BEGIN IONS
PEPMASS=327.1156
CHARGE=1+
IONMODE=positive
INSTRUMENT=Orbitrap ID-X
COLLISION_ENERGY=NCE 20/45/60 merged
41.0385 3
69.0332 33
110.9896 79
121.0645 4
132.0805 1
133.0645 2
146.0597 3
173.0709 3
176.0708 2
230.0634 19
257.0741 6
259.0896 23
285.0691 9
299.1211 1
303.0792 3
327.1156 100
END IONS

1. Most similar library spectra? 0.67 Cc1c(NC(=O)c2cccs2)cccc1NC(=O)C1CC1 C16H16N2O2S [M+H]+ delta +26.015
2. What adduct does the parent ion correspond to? [M+H]+
3. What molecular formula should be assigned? C18H18N2O2S
4. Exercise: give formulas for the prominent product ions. 285.0691 C15H13N2O2S+; 259.0896 C14H15N2OS+; 257.0741 C14H13N2OS+; 230.0634 C13H12NOS+; 146.0597 C9H8NO+; 110.9896 C5H3OS+; 69.0332 C4H5O+; 41.0385 C3H5+
5. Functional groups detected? amide; benzene ring; thiophene
6. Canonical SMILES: C(=O)(Nc1ccc2c(c1)CN(C(=O)C1CC1)CC2)c1cccs1
